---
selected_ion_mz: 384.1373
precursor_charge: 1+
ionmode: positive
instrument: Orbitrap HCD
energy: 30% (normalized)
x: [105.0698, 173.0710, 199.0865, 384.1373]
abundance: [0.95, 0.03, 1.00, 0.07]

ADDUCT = [M+H]+
CANDIDATE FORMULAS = C12H22F5N3O3S (-0.5 ppm), C20H21N3O3S (-0.9 ppm), C20H19ClFN5 (-3.3 ppm); 56 CHNOPSFCl formulas within 5 ppm
FORMULA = C20H21N3O3S
FRAGMENTS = 199.0865 C12H11N2O+, 105.0698 C8H9+
SMILES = O=c1ccc(-c2ccccc2)nn1CCNS(=O)(=O)CCc1ccccc1
